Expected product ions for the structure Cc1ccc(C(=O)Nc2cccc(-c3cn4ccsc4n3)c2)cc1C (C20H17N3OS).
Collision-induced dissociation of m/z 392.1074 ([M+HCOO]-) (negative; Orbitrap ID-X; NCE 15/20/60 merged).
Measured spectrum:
<mz_values>346.1017 44.9977 240.0226 208.0506 41.9980 213.0117</mz_values>
<intensity_values>1.00 0.79 0.17 0.12 0.04 0.02</intensity_values>
<assignment>"C20H16N3OS-" "" "C12H6N3OS-" "" "CNO-" ""</assignment>
